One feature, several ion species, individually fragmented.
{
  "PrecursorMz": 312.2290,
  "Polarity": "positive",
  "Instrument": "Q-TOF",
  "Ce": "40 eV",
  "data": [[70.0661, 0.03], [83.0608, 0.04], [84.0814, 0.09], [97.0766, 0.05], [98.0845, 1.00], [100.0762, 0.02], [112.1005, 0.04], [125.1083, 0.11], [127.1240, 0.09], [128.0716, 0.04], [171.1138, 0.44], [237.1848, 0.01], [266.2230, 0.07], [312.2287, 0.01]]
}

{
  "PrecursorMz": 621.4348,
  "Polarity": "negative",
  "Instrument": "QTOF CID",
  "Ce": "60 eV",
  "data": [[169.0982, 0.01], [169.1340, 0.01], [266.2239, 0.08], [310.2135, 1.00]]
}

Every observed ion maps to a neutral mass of 311.2217 from 312.2290 as [M+H]+, 311.2210 from 621.4348 as [2M-H]-.
FORMULA: C16H29N3O3
FRAGMENTS: from the [2M-H]- precursor, 310.2135 C16H28N3O3-; 266.2239 C15H28N3O-
SMILES: CC1CCCC(NC(=O)CN2CCN(C(C)C(=O)O)CC2)C1
